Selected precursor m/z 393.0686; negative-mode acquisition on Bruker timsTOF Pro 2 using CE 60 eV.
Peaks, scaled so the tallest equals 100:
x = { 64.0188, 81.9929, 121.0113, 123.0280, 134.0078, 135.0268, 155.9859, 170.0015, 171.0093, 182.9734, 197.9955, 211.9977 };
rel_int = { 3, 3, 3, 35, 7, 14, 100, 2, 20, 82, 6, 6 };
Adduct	[M-H]-
Formula	C18H19ClN2O4S
Smiles	COc1cc(NC(=O)CNC(=O)c2cc3c(s2)CCC3)c(OC)cc1Cl
